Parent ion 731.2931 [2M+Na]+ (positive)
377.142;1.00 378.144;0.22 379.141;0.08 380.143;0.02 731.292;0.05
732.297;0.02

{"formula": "C19H22N4OS", "instrument": "Bruker timsTOF Pro 2", "collision_energy": "20 eV", "ccs": "278.1"}
